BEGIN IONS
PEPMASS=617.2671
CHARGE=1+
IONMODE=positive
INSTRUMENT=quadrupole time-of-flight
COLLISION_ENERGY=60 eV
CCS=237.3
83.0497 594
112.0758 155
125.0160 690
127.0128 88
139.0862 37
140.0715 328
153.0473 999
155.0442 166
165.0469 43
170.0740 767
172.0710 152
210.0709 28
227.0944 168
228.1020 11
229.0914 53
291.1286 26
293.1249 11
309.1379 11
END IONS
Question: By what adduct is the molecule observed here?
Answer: [2M+H]+
Question: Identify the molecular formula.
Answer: C16H21ClN2O2
Question: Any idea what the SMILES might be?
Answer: CC(Cc1ccccc1Cl)NC(=O)CNC(=O)C1CC1C
